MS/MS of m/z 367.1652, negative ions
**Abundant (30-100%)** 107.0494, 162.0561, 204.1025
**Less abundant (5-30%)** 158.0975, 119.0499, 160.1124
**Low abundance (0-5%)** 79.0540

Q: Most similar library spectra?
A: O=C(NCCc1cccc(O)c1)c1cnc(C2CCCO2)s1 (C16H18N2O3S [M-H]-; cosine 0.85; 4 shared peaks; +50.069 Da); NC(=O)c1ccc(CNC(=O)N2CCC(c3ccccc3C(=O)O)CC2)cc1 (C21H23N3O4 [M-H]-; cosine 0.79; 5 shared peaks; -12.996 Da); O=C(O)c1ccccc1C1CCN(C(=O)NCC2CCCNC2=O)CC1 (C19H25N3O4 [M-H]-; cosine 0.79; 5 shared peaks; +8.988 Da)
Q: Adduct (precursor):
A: [M-H]-
Q: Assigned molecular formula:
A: C21H24N2O4
Q: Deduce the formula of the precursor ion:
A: C21H23N2O4-
Q: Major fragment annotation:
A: 204.1025 C12H14NO2-; 162.0561 C9H8NO2-; 158.0975 C11H12N-; 119.0499 C8H7O-; 107.0494 C7H7O-
Q: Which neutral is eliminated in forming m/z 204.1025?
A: C9H9NO2
Q: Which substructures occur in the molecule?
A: carboxylic acid, phenol, urea, benzene ring, piperidine
Q: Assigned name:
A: 2-(1-{[2-(3-hydroxyphenyl)ethyl]carbamoyl}piperidin-4-yl)benzoic acid
Q: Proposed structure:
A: c1(C2CCN(C(=O)NCCc3cccc(O)c3)CC2)ccccc1C(=O)O
Q: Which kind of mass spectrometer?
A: Bruker timsTOF Pro 2
Q: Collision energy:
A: 40 eV
Q: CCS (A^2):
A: 195.1
